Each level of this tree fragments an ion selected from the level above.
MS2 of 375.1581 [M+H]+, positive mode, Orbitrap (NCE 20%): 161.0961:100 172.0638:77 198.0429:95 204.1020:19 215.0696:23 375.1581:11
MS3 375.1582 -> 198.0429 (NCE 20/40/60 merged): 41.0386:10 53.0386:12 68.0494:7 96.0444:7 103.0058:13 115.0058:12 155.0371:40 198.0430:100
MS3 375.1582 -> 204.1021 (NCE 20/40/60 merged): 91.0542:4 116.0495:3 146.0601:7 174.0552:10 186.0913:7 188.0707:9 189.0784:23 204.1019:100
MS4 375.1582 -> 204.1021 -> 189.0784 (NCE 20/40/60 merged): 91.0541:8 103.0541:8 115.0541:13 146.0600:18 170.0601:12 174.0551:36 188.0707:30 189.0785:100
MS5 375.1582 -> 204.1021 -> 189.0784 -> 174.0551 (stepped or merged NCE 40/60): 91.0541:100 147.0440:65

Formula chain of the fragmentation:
C19H24ClN4O2+ -(C11H15NO)-> C8H9ClN3O+
C19H24ClN4O2+ -(C7H10ClN3)-> C12H14NO2+ -(CH3)-> C11H11NO2+ -(CH3)-> C10H8NO2+
1. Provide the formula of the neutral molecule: C19H23ClN4O2
2. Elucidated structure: COc1ccccc1C1(CNC(=O)N2CCC(n3cc(Cl)cn3)C2)CC1
